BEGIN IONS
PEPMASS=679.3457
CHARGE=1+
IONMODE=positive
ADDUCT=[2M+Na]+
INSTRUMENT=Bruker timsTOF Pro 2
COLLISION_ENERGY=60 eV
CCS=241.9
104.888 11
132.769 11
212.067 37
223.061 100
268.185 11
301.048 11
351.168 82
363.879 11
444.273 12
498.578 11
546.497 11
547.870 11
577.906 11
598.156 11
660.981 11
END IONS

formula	C19H24N2O3
